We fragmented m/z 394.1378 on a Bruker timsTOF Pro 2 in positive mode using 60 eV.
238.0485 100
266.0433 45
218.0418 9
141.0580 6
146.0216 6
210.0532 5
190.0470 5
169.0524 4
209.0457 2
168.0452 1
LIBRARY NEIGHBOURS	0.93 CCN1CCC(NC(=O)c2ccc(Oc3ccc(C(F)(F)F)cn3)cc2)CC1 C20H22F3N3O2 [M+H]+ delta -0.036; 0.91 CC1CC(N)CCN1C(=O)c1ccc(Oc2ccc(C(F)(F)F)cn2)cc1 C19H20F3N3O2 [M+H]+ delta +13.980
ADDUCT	[M+H]+
CANDIDATE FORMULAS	C14H24FN5O3S2 (+0.2 ppm), C12H24ClF3N5O2P (-0.8 ppm), C19H18F3N3O3 (+1.3 ppm); 139 CHNOPSFCl formulas within 10 ppm
FORMULA	C19H18F3N3O3
SMILES	CC1C(=O)NCCCN1C(=O)c1ccc(Oc2ccc(C(F)(F)F)cn2)cc1
